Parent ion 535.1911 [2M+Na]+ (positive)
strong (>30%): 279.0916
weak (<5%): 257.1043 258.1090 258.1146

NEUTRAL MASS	256.1012
FORMULA	C15H13FN2O
INSTRUMENT	Bruker timsTOF Pro 2
COLLISION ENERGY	20 eV
CCS	221.6
